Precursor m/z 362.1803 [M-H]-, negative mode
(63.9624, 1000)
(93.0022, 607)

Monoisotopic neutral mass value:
363.1868
Formulas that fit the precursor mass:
C20H29NO3S (+2.1 ppm), C15H30ClN5OS (+4.5 ppm), C17H27F2NO5 (+5.1 ppm), C10H24F3N7O4 (+9.3 ppm); 41 CHNOPSFCl formulas within 10 ppm
From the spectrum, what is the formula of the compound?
C20H29NO3S
Write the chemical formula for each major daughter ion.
93.0022 C2H5O2S-; 63.9624 O2S-
Proposed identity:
2-[(2-cyclopropylphenyl)methanesulfonyl]-N-(2-methylcyclohexyl)propanamide
What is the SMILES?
C1CCCC(C)C1NC(=O)C(C)S(=O)(=O)Cc1ccccc1C1CC1
Instrument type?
Bruker timsTOF Pro 2
Which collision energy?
60 eV
Collision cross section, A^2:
188.6
